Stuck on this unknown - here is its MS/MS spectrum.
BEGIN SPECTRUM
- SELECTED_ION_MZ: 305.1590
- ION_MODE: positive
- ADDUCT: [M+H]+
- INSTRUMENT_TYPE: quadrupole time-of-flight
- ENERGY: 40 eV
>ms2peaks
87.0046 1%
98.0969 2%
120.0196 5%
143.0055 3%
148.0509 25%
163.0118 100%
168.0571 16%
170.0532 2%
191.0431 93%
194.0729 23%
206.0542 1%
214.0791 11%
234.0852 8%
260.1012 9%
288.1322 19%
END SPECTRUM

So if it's [M+H]+, the molecule itself is 305.1590 - 1.0073 = 304.1517 Da.
The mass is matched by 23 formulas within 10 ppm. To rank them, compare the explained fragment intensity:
C15H23ClF2N2 -0.2 ppm, 83%
C13H19F3N4O +2.1 ppm, 83%
C16H18F2N4 +5.8 ppm, 82%
C10H20N6O5 +7.3 ppm, 77%
C11H24N6S2 +4.4 ppm, 73%
C13H19F3N4O or C15H23ClF2N2? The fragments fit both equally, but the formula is C13H19F3N4O (+2.1 ppm, RDBE 5).
Here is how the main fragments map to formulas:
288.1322 C13H17F3N3O+, loss of ammonia (H3N)
194.0729 C9H9FN3O+, loss of C4H11F2N
191.0431 C7H6F3N2O+, loss of C6H14N2
163.0118 C5H2F3N2O+, loss of C8H18N2
148.0509 C7H6N3O+, loss of C6H14F3N
Substructures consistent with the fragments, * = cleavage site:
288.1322 *CCN(CC(*)(C)C)C(=O)c1cn(CC)nc1C(F)(F)F
191.0431 *C(=O)c1cn(CC)nc1C(F)(F)F
163.0118 *C(=O)c1cn(*)nc1C(F)(F)F
Answer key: 1-[1-ethyl-3-(trifluoromethyl)-1H-pyrazole-4-carbonyl]-3,3-dimethylpiperazine (C13H19F3N4O); SMILES CCn1cc(C(=O)N2CCNC(C)(C)C2)c(C(F)(F)F)n1
